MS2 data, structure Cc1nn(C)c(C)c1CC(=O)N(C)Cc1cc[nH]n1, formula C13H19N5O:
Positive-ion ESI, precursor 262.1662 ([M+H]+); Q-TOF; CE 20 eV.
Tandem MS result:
81.0457,192 [C4H5N2+]  112.0877,848 [C5H10N3+]  123.0925,999 [C7H11N2+]  151.0871,276 [C8H11N2O+]  182.1296,213 [C9H16N3O+]  262.1671,538 [C13H20N5O+]
